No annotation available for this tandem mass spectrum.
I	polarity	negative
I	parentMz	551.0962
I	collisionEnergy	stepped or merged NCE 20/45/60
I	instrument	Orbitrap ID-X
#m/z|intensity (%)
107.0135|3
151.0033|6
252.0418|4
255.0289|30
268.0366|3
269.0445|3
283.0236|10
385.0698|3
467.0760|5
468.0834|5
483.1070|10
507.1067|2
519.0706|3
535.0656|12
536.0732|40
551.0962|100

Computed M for [M-H]-: 551.0962 + 1.0073 = 552.1035
Candidate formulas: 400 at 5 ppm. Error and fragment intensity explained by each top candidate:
C21H21ClF4N4O7 0.0 ppm, 50%
C16H21FN8O11S 0.0 ppm, 50%
C20H21F4N4O8P +0.3 ppm, 52%
C29H19F3O8 +0.5 ppm, 52%
C31H20O10 -3.9 ppm, 100%
Note: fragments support C31H20O10 best. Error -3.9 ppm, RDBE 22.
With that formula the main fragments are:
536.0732 C30H16O10-, loss of a methyl radical (CH3)
535.0656 C30H15O10-, loss of CH4
283.0236 C15H7O6-, loss of C16H12O4
269.0445 C15H9O5-, loss of C16H10O5
255.0289 C14H7O5-, loss of C17H12O5
252.0418 C15H8O4-, loss of C16H11O6
151.0033 C7H3O4-, loss of C24H16O6; flavonoid A-ring RDA ion (1,3A-)
Compound: 4'-O-Methylochnaflavone. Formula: C31H20O10. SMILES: COc1ccc(-c2cc(=O)c3c(O)cc(O)cc3o2)cc1Oc1ccc(-c2cc(=O)c3c(O)cc(O)cc3o2)cc1.
What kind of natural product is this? Shikimates and Phenylpropanoids / Flavonoids
